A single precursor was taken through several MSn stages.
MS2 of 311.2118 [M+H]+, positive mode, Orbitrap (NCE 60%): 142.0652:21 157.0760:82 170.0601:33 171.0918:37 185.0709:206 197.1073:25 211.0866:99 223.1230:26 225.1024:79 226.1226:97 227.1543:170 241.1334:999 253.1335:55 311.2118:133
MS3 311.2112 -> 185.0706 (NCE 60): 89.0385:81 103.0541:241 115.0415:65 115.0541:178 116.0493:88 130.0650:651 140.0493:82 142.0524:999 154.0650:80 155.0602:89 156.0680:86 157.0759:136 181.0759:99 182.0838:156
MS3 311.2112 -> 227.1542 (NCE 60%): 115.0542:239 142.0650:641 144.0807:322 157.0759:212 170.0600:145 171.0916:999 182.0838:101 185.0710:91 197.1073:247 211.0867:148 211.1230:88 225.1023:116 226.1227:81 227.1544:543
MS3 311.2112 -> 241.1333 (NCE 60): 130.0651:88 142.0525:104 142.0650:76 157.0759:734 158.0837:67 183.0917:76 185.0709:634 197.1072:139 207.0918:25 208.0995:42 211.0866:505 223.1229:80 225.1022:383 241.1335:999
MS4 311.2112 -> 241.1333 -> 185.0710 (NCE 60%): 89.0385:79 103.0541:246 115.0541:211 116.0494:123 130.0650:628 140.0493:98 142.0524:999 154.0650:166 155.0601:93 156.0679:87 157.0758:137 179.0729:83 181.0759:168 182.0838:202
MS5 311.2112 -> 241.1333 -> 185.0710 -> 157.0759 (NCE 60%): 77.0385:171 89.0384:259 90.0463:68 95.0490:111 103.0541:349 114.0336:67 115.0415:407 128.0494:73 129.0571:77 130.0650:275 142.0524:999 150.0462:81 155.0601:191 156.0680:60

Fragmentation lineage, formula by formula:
C20H27N2O+ -(C9H18)-> C11H9N2O+
C20H27N2O+ -(C5H8O)-> C15H19N2+
C20H27N2O+ -(C5H10)-> C15H17N2O+ -(C4H8)-> C11H9N2O+ -(CO)-> C10H9N2+
Formula	C20H26N2O
Smiles	CCCCCNc1c2c(nc3ccccc13)CC(C)(C)CC2=O
Name	3,3-dimethyl-9-(pentylamino)-3,4-dihydro-1(2H)-acridinone
